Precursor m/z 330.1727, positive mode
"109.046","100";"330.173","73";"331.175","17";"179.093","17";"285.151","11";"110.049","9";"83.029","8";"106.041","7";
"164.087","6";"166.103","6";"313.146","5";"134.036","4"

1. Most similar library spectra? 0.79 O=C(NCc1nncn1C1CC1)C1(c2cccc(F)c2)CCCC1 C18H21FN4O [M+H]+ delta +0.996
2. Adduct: [M+H]+
3. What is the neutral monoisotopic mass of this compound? 329.1652
4. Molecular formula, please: C17H20FN5O
5. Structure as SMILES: NC(=O)c1cncc(N2CCCN(Cc3ccccc3F)CC2)n1
6. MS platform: Bruker timsTOF Pro 2
7. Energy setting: stepped 20/40/60 eV
8. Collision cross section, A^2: 171.0
